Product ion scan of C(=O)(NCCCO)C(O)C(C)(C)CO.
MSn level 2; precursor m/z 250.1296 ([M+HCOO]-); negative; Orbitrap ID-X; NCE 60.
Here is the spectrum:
41.0028 / 0.032 <C2HO->
41.9980 / 0.141 <CNO->
43.0184 / 0.093 <C2H3O->
44.0137 / 0.214 <CH2NO->
44.9977 / 1.000
55.0183 / 0.200 <C3H3O->
71.0496 / 0.661 <C4H7O->
72.0449 / 0.546 <C3H6NO->
74.0605 / 0.310 <C3H8NO->
99.0445 / 0.111 <C5H7O2->
102.0554 / 0.195
126.0917 / 0.042
